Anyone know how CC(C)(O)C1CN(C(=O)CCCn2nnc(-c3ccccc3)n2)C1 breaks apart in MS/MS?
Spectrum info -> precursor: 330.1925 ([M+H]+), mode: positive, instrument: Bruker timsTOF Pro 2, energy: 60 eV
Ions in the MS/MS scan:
masses = [187.087,159.092,104.049,98.061,86.060,84.044,81.070,77.039];
heights = [22.7,21.0,33.3,100.0,40.9,28.7,17.5,60.2];
Collision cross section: 184.9
